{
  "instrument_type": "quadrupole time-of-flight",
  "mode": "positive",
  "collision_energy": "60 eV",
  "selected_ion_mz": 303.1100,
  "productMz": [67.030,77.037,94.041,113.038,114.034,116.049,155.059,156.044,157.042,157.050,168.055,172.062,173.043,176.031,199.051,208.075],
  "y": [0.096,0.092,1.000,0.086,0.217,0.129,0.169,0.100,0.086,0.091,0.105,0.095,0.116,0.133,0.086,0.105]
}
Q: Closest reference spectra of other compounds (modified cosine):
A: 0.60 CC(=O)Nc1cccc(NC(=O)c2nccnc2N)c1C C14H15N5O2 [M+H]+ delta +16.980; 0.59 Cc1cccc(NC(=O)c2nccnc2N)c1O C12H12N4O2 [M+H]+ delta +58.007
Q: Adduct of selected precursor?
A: [M+H]+
Q: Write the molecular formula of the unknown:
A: C14H14N4O4
Q: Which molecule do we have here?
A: 3-(3-aminopyrazine-2-amido)-5-(methoxymethyl)benzoic acid
Q: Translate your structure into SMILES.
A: C(=O)(Nc1cc(COC)cc(C(=O)O)c1)c1nccnc1N
